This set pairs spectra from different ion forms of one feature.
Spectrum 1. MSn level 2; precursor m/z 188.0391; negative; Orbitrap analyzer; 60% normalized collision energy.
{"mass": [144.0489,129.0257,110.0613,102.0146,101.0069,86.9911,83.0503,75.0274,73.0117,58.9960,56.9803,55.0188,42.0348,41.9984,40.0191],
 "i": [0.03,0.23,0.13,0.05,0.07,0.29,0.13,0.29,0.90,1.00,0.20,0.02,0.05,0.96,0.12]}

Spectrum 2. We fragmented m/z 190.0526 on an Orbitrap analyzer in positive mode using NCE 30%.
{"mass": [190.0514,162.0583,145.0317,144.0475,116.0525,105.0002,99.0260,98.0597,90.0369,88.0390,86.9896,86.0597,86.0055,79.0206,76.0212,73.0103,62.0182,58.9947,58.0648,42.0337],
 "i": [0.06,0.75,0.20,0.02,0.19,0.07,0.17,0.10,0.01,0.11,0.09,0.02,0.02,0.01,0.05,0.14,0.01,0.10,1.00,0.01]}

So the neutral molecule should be 189.0464 from 188.0391 as [M-H]-, 189.0453 from 190.0526 as [M+H]+.
FORMULA: C7H11NO3S
FRAGMENTS: from the [M+H]+ precursor, 162.0583 C6H12NO2S+, 145.0317 C6H9O2S+, 116.0525 C5H10NS+, 99.0260 C5H7S+, 58.0648 C3H8N+
SMILES: CC1(C)SCC(C(=O)O)NC1=O
